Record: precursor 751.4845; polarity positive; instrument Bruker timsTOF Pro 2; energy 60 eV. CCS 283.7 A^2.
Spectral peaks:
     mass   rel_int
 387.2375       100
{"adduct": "[2M+Na]+", "neutral_mass": "364.2474", "formula": "C19H32N4O3"}
